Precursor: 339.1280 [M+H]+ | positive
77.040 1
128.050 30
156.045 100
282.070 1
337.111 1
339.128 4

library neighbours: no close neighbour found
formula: C18H18N4OS
name: N-[4-(piperidin-4-yl)-1,3-thiazol-2-yl]quinoline-7-carboxamide
smiles: O=C(Nc1nc(C2CCNCC2)cs1)c1ccc2cccnc2c1
instrument: Bruker timsTOF Pro 2
collision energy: 40 eV
ccs: 186.0
